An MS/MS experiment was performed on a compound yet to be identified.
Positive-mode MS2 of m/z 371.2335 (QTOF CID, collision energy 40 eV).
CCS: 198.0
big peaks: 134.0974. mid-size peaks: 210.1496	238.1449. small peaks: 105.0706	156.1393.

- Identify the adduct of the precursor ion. [M+H]+
- Molecular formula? C22H30N2O3
- Which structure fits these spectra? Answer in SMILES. Cc1cccc(N2CC(C(=O)N3CCC(C4CCOC4)CC3)CC2=O)c1C
